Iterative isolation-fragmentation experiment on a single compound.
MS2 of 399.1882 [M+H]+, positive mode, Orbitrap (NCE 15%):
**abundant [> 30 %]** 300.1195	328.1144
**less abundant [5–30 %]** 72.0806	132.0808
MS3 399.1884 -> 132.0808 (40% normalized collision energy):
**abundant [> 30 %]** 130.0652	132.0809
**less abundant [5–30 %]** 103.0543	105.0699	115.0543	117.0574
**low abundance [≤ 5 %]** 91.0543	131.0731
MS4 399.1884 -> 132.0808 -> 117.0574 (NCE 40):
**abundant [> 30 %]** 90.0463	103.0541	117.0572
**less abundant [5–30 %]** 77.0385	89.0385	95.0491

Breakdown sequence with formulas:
C23H25F2N2O2+ -(C14H15F2NO2)-> C9H10N+ -(CH3)-> C8H7N+
FORMULA	C23H24F2N2O2
SMILES	c12ccccc1CC(C(=O)N1CCCC1)N(C(=O)Cc1ccc(C(F)F)cc1)C2
